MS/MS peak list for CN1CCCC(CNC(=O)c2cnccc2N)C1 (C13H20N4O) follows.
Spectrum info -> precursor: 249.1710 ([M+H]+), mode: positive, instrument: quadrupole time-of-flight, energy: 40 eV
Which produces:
66.034 [2],
78.034 [4],
93.045 [45],
95.060 [2],
110.097 [8],
112.112 [22],
121.040 [100],
123.055 [3],
129.139 [10],
150.067 [9]
Ion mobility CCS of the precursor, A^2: 158.2
